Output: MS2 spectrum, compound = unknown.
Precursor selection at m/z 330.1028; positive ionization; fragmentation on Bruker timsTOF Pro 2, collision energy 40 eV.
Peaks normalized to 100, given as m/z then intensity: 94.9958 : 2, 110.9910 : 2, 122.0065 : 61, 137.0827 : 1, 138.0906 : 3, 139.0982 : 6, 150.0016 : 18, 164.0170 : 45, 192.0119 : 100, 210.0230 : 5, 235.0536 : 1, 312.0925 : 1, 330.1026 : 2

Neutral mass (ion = [M+H]+): 330.1028 - 1.0073 = 329.0955 Da.
Taking C15H15N5O2S from the 65 candidates at 10 ppm (+2.7 ppm error, RDBE 11).
Formulas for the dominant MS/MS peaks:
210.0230 C12H6N2S+, loss of C3H10N3O2
192.0119 C9H6NO2S+, loss of C6H10N4
164.0170 C8H6NOS+, loss of C7H10N4O
150.0016 C7H4NOS+, loss of C8H12N4O
139.0982 C6H11N4+, loss of C9H5NO2S
122.0065 C6H4NS+, loss of C9H12N4O2
Product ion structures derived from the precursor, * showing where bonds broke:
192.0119 *C(=O)c1nc(-c2cccs2)oc1C
164.0170 *c1nc(-c2cccs2)oc1C
150.0016 *c1nc(-c2cccs2)oc1*
139.0982 *N1CCn2c(C)nnc2C1
Final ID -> Cc1oc(-c2cccs2)nc1C(=O)N1CCn2c(C)nnc2C1 | C15H15N5O2S
